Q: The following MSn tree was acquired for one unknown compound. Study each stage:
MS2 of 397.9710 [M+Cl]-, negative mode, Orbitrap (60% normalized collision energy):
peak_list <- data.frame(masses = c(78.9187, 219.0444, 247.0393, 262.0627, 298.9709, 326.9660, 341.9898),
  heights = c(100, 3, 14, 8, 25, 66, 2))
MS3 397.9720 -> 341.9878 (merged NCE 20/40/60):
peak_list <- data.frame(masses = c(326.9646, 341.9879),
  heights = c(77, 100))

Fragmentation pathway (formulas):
C15H11BrClFN3O2- -(ClFH2)-> C15H9BrN3O2-
FORMULA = C15H11BrFN3O2
SMILES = COc1cc2c(Nc3ccc(Br)cc3F)ncnc2cc1O
